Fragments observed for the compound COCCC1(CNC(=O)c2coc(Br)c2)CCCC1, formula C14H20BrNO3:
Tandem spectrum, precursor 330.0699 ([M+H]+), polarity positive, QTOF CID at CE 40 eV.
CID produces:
67.055 4 C5H7+
81.071 3 C6H9+
109.102 14 C8H13+
116.934 3 C3H2Br+
144.929 5 C4H2BrO+
146.944 3 C4H4BrO+
172.924 100 C5H2BrO2+
189.950 7 C5H5BrNO2+
Ion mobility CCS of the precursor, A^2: 169.1
